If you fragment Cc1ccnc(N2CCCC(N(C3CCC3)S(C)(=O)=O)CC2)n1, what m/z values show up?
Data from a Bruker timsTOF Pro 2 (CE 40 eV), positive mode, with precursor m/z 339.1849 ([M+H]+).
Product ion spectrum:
>30%: 136.0874 [C7H10N3+]; 190.1348 [C11H16N3+] | 5-30%: 122.0719 [C6H8N3+]; 162.1033 [C9H12N3+] | <5%: 81.0703 [C6H9+]; 110.0723 [C5H8N3+]; 148.0879 [C8H10N3+]; 174.1034 [C10H12N3+]
